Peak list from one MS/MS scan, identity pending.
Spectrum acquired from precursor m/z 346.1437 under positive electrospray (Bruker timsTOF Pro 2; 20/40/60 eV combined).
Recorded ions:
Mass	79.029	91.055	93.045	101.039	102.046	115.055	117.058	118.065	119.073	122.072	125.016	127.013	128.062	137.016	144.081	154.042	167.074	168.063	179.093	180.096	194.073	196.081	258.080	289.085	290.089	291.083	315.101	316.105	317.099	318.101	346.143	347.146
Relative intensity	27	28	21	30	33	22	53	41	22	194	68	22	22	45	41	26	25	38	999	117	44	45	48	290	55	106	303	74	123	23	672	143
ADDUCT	[M+H]+
NEUTRAL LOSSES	CH5N (methylamine) to 315.101
FORMULA	C17H20ClN5O
SMILES	CNC(=O)c1ccc(N2CCN(C)C(c3ccccc3Cl)C2)nn1
NAME	6-[3-(2-chlorophenyl)-4-methylpiperazin-1-yl]-N-methylpyridazine-3-carboxamide
